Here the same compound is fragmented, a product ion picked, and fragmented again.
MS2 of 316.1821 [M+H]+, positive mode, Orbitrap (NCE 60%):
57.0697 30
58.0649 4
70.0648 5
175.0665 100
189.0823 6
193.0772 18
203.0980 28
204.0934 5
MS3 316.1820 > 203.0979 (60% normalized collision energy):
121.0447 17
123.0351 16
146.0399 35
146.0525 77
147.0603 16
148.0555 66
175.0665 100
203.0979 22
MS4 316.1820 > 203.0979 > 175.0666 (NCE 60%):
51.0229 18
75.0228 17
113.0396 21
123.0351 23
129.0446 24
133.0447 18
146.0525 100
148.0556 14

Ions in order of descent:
C18H23FN3O+ -(C6H11NO)-> C12H12FN2+ -(C2H4)-> C10H8FN2+
What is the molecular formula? C18H22FN3O
Tentative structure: CCCCC(=O)N1CCCn2nc(-c3ccc(F)cc3)cc2C1
What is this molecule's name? 1-[2-(4-FLUOROPHENYL)-4H,5H,6H,7H,8H-PYRAZOLO[1,5-A][1,4]DIAZEPIN-5-YL]PENTAN-1-ONE
